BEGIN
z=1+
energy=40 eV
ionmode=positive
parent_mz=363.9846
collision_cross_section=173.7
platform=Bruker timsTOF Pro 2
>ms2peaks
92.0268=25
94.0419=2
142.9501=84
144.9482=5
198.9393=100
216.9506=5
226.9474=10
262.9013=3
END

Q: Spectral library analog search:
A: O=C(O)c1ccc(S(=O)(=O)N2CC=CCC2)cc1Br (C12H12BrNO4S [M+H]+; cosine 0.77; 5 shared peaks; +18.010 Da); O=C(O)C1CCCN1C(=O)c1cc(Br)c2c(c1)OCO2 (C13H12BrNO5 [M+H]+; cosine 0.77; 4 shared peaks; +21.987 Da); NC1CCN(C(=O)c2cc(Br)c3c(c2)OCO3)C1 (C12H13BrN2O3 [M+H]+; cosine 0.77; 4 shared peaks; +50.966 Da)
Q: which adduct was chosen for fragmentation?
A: [M+H]+
Q: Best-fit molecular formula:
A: C12H14BrNO5S
Q: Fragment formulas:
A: 198.9393 C7H4BrO2+, 92.0268 C6H4O+
Q: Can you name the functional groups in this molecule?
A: carboxylic acid; sulfonamide; benzene ring; aryl bromide
Q: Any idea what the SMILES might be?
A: CCOC1CN(S(=O)(=O)c2ccc(C(=O)O)c(Br)c2)C1
Q: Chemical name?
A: 2-bromo-4-[(3-ethoxyazetidin-1-yl)sulfonyl]benzoic acid
